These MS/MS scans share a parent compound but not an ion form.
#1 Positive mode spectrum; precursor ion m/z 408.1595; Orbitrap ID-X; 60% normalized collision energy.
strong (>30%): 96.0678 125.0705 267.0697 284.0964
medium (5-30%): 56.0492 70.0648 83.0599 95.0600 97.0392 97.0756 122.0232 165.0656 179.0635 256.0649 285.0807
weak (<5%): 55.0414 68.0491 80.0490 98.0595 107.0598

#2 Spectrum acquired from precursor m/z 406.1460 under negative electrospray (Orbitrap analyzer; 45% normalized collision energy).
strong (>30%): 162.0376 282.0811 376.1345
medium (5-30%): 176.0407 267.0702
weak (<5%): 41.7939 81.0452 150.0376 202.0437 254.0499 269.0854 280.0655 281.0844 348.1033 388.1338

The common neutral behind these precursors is 407.1522 from 408.1595 as [M+H]+, 407.1533 from 406.1460 as [M-H]-.
formula: C20H21N7OS
fragments: from the [M+H]+ precursor, 284.0964 C14H14N5S+; 267.0697 C14H11N4S+; 125.0705 C6H9N2O+; 97.0756 C5H9N2+; 96.0678 C5H8N2+
smiles: c1nccnc1-c1nc(NC(CO)c2cnn(C)c2)c2c3c(sc2n1)CCCC3
